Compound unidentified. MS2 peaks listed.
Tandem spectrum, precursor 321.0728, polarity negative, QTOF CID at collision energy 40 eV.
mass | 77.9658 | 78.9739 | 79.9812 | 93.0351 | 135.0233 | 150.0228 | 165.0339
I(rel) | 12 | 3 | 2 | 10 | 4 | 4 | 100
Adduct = [M-H]-
Formula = C12H16F2N2O4S
Smiles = O=S(=O)(NCc1ccccc1OC(F)F)N1CCOCC1
